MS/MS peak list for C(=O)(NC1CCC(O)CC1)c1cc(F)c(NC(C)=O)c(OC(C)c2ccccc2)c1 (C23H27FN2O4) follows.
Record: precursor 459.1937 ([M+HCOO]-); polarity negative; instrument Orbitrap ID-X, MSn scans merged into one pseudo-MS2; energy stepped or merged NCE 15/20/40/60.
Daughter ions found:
#M/Z	I(rel)
413.1865	100
293.0930	66
308.1163	58
266.1060	37
44.9977	14
152.0151	13
288.1105	9
393.1795	6
195.0206	5
267.1137	3
